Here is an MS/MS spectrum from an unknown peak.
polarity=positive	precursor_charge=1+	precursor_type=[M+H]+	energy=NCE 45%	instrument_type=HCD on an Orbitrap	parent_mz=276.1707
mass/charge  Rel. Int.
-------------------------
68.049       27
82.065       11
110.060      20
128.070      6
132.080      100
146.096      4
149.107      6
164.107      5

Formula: C15H21N3O2
Rdbe: 7
Groups: amide; alcohol; secondary amine; pyridine; pyrrolidine
Smiles: O=C(CC1CNCC1O)NCc1cncc2c1CCC2
